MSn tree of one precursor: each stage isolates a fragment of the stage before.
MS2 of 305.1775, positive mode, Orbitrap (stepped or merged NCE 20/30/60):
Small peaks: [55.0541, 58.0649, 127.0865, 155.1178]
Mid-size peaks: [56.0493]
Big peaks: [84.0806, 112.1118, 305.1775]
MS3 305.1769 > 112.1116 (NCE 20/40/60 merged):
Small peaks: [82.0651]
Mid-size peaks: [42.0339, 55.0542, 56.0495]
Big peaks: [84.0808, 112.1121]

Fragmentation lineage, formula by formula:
C16H22FN4O+ -(C9H8FN3O)-> C7H14N+
adduct: [M+H]+
formula: C16H21FN4O
smiles: CCN1CCCC1CNc1nnc(Cc2ccccc2F)o1
